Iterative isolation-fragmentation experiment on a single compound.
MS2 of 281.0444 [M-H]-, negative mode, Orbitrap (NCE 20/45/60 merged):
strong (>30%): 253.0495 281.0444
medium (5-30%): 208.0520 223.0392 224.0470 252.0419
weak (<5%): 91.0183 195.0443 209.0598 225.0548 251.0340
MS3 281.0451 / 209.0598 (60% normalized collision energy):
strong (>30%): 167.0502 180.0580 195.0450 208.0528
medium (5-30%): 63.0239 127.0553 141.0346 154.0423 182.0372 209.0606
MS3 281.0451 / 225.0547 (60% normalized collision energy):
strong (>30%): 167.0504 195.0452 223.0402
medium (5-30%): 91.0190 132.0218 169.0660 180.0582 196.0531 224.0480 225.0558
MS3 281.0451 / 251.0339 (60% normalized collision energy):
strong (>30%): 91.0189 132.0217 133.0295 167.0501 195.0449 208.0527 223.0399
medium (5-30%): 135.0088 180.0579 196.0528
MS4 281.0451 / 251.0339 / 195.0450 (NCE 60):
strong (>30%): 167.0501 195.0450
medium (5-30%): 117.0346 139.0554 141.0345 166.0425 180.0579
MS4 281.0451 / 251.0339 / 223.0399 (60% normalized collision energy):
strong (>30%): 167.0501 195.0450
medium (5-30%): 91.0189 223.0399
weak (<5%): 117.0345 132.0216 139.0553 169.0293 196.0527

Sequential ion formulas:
C16H9O5-, minus C2O3 gives C14H9O2-
C16H9O5-, minus C2O2 gives C14H9O3-
C16H9O5-, minus CH2O gives C15H7O4-, minus C2O2 gives C13H7O2-
C16H9O5-, minus CH2O gives C15H7O4-, minus CO gives C14H7O3-
1. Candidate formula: C16H10O5
2. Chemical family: Isoflavonoids
3. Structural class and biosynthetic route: Shikimates and Phenylpropanoids; Isoflavonoids; Isoflavones
4. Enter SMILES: O=c1c(-c2ccc3c(c2)OCO3)coc2cc(O)ccc12
5. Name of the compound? Pseudobaptigenin
6. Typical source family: Fabaceae
